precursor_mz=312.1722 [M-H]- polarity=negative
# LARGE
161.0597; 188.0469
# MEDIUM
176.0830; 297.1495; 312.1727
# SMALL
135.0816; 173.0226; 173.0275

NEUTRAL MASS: 313.1790
CANDIDATE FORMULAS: C18H23N3O2 (+1.4 ppm), C15H24FN3O3 (-2.2 ppm), C13H23F4N3O (+5.6 ppm), C12H25F2N3O4 (-5.9 ppm); 25 CHNOPSFCl formulas within 10 ppm
FORMULA: C18H23N3O2
SMILES: c1(NC(=O)CC2CC3CCC2C3)ccc2c(c1)n(C)c(=O)n2C
INSTRUMENT: Bruker timsTOF Pro 2
COLLISION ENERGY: 40 eV
CCS: 186.9
